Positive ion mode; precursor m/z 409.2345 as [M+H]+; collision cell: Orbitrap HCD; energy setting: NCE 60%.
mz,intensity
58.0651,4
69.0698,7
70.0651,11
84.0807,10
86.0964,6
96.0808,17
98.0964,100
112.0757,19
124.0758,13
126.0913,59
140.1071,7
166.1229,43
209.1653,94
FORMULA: C22H28N6O2
GROUPS: amide; tertiary amine; benzene ring; piperidine; pyrimidine
SMILES: Cn1c(=O)c2ccccc2n2c(CN3CCC(C(=O)N4CCCCC4)CC3)nnc12
